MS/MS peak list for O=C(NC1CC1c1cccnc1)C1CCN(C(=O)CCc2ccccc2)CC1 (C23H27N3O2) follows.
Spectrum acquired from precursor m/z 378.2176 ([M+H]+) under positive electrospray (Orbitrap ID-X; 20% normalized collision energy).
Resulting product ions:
378.2175|1.00;
246.1602|0.65;
112.0756|0.56;
135.0917|0.20;
118.0651|0.04;
244.1336|0.03;
216.1384|0.02
